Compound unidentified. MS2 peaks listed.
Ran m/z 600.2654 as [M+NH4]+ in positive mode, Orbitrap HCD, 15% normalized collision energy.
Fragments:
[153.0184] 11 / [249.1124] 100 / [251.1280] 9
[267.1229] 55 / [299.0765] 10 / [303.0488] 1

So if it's [M+NH4]+, the molecule itself is 600.2654 - 18.0338 = 582.2316 Da.
Mass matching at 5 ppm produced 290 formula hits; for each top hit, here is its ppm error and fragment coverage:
C23H35N8O8P 0.0 ppm, 100%
C24H35ClN8O7 -0.3 ppm, 100%
C28H38O13 +0.6 ppm, 99%
C21H38N6O11S -0.6 ppm, 100%
Rather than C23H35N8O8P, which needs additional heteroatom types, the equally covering C28H38O13 is selected (+0.6 ppm, RDBE 10).
Identify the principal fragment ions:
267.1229 C14H19O5+, loss of C14H23NO8
251.1280 C14H19O4+, loss of C14H23NO9
249.1124 C14H17O4+, loss of C14H25NO9
Fragment-to-structure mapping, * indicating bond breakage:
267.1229 *OCC1C(CO)Cc2cc(OC)c(O)c(OC)c2C1*
251.1280 *CC1C(CO)Cc2cc(OC)c(O)c(OC)c2C1*
249.1124 *CC1C(CO)Cc2cc(OC)c(O)c(OC)c2C1*
Name: (-)-Lyoniresinol 9'-O-glucoside; Formula: C28H38O13; SMILES: COc1cc(C2c3c(cc(OC)c(O)c3OC)CC(CO)C2COC2OC(CO)C(O)C(O)C2O)cc(OC)c1O
Natural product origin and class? Shikimates and Phenylpropanoids > Lignans
